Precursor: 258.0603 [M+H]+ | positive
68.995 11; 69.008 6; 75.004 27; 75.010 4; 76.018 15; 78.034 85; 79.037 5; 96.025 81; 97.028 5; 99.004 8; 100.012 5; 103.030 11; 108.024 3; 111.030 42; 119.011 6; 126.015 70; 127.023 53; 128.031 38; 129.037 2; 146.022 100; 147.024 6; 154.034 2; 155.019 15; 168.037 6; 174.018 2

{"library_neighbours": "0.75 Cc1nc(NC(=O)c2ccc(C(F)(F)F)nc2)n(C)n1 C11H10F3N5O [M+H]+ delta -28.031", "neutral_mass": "257.0524", "formula": "C9H6F3N5O", "smiles": "O=C(Nc1nnc[nH]1)c1ccc(C(F)(F)F)nc1", "instrument": "Bruker timsTOF Pro 2", "collision_energy": "60 eV", "ccs": "158.9"}
